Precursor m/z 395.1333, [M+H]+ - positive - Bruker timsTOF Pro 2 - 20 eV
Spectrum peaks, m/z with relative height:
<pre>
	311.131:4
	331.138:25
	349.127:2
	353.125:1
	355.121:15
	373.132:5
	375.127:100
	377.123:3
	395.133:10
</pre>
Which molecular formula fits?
C18H17F3N4O3
Which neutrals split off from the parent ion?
FH (hydrogen fluoride) to 375.127
Report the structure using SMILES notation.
O=C(O)c1ccc(C(=O)N2CCCN(c3ccc(C(F)(F)F)cn3)CC2)cn1
